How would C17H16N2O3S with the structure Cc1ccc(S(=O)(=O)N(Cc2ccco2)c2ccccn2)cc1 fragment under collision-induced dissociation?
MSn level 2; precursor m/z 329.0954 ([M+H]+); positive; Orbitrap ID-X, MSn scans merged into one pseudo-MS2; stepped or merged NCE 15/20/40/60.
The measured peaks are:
53.0383 = 15; 79.0415 = 2; 81.0332 = 100; 91.0541 = 10; 93.0446 = 2; 96.0442 = 3; 109.0647 = 4; 119.0602 = 6; 145.0758 = 6; 155.0160 = 9; 173.0709 = 4; 261.0694 = 6; 329.0955 = 13
